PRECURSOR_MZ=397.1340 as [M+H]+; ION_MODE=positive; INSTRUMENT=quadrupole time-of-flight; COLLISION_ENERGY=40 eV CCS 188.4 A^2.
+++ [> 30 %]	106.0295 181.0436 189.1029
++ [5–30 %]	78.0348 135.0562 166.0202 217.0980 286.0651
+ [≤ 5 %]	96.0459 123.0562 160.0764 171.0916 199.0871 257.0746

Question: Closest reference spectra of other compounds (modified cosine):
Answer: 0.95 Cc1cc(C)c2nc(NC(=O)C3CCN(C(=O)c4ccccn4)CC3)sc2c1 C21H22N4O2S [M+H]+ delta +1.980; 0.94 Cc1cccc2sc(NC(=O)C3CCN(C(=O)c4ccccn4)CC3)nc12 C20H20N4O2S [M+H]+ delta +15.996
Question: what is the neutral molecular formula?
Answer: C20H20N4O3S
Question: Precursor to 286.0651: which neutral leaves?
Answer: C6H9NO
Question: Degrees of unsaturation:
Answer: 13
Question: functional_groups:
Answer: amide; methoxy; benzene ring; pyridine; piperidine; thiazole
Question: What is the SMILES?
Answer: c1ccc(C(=O)N2CCC(C(=O)Nc3nc4c(OC)cccc4s3)CC2)nc1
